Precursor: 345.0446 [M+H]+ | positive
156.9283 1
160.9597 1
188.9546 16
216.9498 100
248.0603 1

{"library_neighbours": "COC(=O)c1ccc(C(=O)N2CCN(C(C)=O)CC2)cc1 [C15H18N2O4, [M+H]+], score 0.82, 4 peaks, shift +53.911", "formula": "C13H17BrN2O4", "smiles": "COC(=O)c1cc(Br)oc1CN1CCN(C(C)=O)CC1", "instrument": "Orbitrap ID-X", "collision_energy": "30% (normalized)"}
